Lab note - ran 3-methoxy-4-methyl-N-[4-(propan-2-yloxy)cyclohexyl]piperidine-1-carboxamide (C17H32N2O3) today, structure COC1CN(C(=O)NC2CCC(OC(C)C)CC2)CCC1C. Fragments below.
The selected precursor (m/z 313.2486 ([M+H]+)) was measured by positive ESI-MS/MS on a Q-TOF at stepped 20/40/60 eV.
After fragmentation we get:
STRONG (> 30 %)	313.2492 253.1916 156.1028 142.0869 130.1232 98.0970
MEDIUM (5–30 %)	81.0703
WEAK (≤ 5 %)	184.1341 124.0762 96.0812 82.0669 79.0548
